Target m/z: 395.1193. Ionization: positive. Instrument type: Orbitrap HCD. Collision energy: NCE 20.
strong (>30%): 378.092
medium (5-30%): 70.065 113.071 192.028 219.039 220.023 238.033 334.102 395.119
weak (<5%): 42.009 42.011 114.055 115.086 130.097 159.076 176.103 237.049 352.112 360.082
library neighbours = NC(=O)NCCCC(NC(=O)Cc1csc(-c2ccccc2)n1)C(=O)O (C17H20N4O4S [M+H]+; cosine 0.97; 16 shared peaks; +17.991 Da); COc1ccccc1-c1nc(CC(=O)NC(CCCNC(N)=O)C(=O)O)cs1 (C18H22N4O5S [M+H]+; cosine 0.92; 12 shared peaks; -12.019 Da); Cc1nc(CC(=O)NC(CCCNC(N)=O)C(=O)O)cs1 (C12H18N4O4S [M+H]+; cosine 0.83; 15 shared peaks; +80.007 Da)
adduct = [M+H]+
formula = C17H19FN4O4S
neutral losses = H3N (ammonia) to 378.092
groups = carboxylic acid; amide; urea; benzene ring; thiazole; aryl fluoride
smiles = NC(=O)NCCCC(NC(=O)Cc1csc(-c2ccccc2F)n1)C(=O)O
